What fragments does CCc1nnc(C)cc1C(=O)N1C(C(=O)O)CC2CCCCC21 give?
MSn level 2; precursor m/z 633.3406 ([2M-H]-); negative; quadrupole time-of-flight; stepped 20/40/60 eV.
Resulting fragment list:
316.168 100 C17H22N3O3-
272.178 16 C16H22N3O-
121.077 12 C7H9N2-
270.163 3 C16H20N3O-
